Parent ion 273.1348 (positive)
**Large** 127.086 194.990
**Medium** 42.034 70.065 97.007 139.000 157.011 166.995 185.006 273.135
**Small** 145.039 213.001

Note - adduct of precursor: [M+H]+
MolecularFormula: C14H16N4O2
Determine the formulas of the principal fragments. 145.039 C8H5N2O+; 127.086 C6H11N2O+; 70.065 C4H8N+; 42.034 C2H4N+
Which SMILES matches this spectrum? CC1CN(c2nc(-c3ccccc3)no2)CC(=O)N1C
Which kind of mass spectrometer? Orbitrap ID-X
Energy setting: NCE 20/30/60 merged
